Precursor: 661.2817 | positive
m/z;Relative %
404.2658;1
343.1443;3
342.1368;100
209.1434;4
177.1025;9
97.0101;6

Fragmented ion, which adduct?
[2M+Na]+
Which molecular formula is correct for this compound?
C15H21N5OS
Functional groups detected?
amide, primary amine, piperidine, thiophene
Molecular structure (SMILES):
CC(N)C1CCCN(C(=O)c2cn(Cc3cccs3)nn2)C1
Substance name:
1-(1-{1-[(thiophen-2-yl)methyl]-1H-1,2,3-triazole-4-carbonyl}piperidin-3-yl)ethan-1-amine
Instrument:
Bruker timsTOF Pro 2
CE:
60 eV
CCS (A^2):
265.5
